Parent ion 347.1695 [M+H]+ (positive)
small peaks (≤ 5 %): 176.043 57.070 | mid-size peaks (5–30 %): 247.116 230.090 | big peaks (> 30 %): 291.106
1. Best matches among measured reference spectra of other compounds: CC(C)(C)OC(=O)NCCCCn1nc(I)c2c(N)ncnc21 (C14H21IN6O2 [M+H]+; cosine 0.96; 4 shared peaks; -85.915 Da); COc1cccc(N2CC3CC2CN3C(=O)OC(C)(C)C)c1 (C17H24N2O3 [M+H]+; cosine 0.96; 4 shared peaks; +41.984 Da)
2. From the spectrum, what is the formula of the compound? C15H21F3N4O2
3. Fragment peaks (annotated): 291.106 C11H14F3N4O2+, 247.116 C10H14F3N4+, 230.090 C10H11F3N3+
4. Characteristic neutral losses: C4H8 (butene) to 291.106; C5H8O2 (a Boc group, as isobutene + CO2) to 247.116
5. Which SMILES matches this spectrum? FC(F)(F)c1cc(N2CCC(NC(=O)OC(C)(C)C)CC2)ncn1
6. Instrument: Orbitrap ID-X
7. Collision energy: 30% (normalized)
